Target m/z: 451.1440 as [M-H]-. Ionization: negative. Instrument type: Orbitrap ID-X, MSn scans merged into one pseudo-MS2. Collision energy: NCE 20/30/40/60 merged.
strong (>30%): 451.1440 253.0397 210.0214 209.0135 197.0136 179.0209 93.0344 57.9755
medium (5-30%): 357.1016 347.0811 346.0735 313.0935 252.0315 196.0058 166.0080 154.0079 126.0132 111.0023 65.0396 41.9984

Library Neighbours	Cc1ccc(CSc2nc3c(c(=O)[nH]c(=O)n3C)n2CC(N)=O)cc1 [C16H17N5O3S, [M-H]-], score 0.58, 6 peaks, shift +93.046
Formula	C23H24N4O4S
Smiles	c1(=O)[nH]c(=O)c2c(nc(SCCc3ccccc3)n2CC(O)COc2ccccc2)n1C
